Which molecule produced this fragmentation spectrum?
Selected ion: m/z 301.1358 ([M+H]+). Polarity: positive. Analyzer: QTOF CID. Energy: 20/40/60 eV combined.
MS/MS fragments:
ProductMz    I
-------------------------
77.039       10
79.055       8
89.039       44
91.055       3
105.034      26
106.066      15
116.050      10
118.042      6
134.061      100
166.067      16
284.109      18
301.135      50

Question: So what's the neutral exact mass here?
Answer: 300.1274
Question: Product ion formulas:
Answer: 284.109 C17H15FNO2+, 166.067 C9H9FNO+, 106.066 C7H8N+
Question: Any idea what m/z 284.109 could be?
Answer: C17H15FNO2+
Question: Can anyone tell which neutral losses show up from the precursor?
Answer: H3N (ammonia) to 284.109
Question: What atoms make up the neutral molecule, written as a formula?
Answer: C17H17FN2O2
Question: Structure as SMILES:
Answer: CC1CN(C(=O)c2ccc(CN)cc2)c2ccc(F)cc2O1
Question: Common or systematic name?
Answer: 1-[4-(7-fluoro-2-methyl-3,4-dihydro-2H-1,4-benzoxazine-4-carbonyl)phenyl]methanamine
